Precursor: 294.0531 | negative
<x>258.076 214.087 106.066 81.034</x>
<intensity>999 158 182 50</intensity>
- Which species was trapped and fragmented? [M+Cl]-
- Elemental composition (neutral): C14H13NO4
- What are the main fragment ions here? 258.076 C14H12NO4-; 214.087 C13H12NO2-; 106.066 C7H8N-; 81.034 C5H5O-
- Assigned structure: Cc1cc(NC(=O)c2ccoc2C)ccc1C(=O)O
- Which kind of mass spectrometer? Orbitrap ID-X
- Collision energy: stepped or merged NCE 15/20/60
